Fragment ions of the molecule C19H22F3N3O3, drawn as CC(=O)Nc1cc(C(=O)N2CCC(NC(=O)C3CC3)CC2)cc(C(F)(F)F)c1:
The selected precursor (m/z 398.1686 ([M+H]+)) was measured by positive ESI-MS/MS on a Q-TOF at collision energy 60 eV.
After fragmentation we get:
69.0334 36 C4H5O+
105.0572 24 C7H7N+
133.0264 48
147.0416 34 C7H6F3+
160.0381 925 C7H5F3N+
188.0329 156 C8H5F3NO+
189.0182 139
189.0510 21
202.0486 435 C9H7F3NO+
202.1659 29
230.0434 999 C10H7F3NO2+
231.0424 30
271.0701 23 C12H10F3N2O2+
